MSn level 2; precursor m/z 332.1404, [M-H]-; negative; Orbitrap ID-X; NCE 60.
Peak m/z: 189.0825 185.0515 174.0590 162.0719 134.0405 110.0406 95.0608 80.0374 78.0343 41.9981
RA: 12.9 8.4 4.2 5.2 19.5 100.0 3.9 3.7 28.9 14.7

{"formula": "C17H20FN3O3", "smiles": "CCc1c(C(=O)NCC(C)CC(=O)O)cnn1-c1ccc(F)cc1"}
